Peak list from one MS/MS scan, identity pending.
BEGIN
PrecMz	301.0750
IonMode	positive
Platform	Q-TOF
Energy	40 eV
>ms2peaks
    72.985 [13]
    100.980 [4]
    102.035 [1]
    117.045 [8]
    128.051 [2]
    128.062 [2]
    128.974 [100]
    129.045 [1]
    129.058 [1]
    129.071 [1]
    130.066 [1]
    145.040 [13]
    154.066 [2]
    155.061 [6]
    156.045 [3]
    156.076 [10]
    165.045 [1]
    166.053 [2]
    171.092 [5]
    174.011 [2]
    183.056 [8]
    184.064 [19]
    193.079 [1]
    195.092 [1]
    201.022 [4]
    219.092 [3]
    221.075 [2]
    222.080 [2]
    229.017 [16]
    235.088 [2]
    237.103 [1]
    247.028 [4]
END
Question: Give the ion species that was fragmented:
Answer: [M+H]+
Question: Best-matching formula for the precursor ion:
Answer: C16H14ClN2O2+
Question: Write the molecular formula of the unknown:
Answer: C16H13ClN2O2
Question: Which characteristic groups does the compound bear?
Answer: amide; nitrile; benzene ring; furan; aryl chloride
Question: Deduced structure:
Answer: N#Cc1ccccc1N(C(=O)c1ccc(Cl)o1)C1CCC1
